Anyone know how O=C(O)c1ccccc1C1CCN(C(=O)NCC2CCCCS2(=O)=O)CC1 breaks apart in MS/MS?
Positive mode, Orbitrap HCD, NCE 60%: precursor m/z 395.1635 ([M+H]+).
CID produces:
30-100%	117.070 [C9H9+],128.062 [C10H8+],143.085 [C11H11+],171.080 [C12H11O+]
5-30%	91.054 [C7H7+],115.054 [C9H7+],129.070 [C10H9+],145.065 [C10H9O+],145.101 [C11H13+],153.070 [C12H9+],157.065 [C11H9O+],159.080 [C11H11O+]
